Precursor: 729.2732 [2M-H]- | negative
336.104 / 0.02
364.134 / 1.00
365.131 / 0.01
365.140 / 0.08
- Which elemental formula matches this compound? C17H23N3O4S
- Fragment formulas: 364.134 C17H22N3O4S-
- Instrument: Bruker timsTOF Pro 2
- Energy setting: 40 eV
- CCS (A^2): 266.0
